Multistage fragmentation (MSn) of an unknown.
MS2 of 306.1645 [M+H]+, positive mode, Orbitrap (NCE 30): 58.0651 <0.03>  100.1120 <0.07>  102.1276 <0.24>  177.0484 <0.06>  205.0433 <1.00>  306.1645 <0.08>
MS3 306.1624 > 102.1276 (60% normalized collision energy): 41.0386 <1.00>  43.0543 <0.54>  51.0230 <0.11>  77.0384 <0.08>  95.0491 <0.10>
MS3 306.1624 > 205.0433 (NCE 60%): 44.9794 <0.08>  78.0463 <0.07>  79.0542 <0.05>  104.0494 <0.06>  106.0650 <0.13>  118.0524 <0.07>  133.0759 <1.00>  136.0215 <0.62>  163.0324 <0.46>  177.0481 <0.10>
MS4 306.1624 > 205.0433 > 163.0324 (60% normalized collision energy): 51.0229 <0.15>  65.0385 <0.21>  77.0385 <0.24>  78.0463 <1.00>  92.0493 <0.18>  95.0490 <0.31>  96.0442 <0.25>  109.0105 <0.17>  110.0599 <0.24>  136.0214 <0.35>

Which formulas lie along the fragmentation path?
C16H24N3OS+ -(C10H8N2OS)-> C6H16N+
C16H24N3OS+ -(C6H15N)-> C10H9N2OS+ -(C2H2O)-> C8H7N2S+
1. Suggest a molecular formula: C16H23N3OS
2. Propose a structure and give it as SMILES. CC(C)N(C(=O)CSc1nc2ccc(C)cc2[nH]1)C(C)C
